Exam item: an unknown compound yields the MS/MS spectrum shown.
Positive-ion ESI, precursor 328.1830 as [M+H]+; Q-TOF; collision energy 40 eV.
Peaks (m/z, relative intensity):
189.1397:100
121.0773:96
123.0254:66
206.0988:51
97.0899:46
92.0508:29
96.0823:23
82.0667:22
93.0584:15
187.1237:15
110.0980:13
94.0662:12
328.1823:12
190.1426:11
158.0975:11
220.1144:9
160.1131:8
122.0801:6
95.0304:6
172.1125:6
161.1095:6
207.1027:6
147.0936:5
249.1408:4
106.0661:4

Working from [M+H]+: M = 328.1830 - 1.0073 = 327.1757 Da.
At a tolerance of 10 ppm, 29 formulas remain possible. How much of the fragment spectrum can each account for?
C19H22FN3O +3.2 ppm, 97%
C19H25N3S -3.7 ppm, 96%
C13H24F3N3O3 -3.8 ppm, 98%
C14H28F2NO3P -5.4 ppm, 98%
C14H25N5O2S +8.6 ppm, 99%
On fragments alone C19H22FN3O and C14H25N5O2S are a draw. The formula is C19H22FN3O (+3.2 ppm, RDBE 10).
Identify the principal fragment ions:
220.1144 C13H15FNO+, loss of C6H8N2
206.0988 C12H13FNO+, loss of C7H10N2
172.1125 C12H14N+, loss of C7H9FN2O
123.0254 C7H4FO+, loss of C12H19N3
110.0980 C7H12N+, loss of C12H11FN2O
97.0899 C6H11N+, loss of C13H12FN2O
96.0823 C6H10N+, loss of C13H13FN2O
95.0304 C6H4F+, loss of C13H19N3O
82.0667 C5H8N+, loss of C14H15FN2O
Pieces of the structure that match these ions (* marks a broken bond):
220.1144 *CCC(NC(=O)c1cccc(F)c1)C(C)C*
123.0254 *C(=O)c1cccc(F)c1
110.0980 *CN1CCC(*)C(C)C1
97.0899 *C1CCN(*)CC1C
Verdict: 3-fluoro-N-{3-methyl-1-[(pyridin-2-yl)methyl]piperidin-4-yl}benzamide, formula C19H22FN3O, SMILES c1(CN2CCC(NC(=O)c3cccc(F)c3)C(C)C2)ccccn1.
